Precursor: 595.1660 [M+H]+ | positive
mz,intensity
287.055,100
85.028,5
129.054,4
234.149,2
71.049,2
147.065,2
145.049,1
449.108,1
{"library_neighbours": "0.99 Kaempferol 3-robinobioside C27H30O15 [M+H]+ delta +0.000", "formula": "C27H30O15", "class": "Flavonoid glycosides", "groups": "phenol; alcohol; glycoside; benzene ring", "smiles": "c1(O)cc(O)c2c(=O)c(OC3OC(CO)C(O)C(O)C3OC3OC(C)C(O)C(O)C3O)c(-c3ccc(O)cc3)oc2c1", "name": "Kaempferol-3-glucorhamnoside", "reported_from": "Ginkgo biloba, Clitoria ternatea, Allium ursinum and 9 more", "instrument": "Orbitrap ID-X", "collision_energy": "20% (normalized)"}
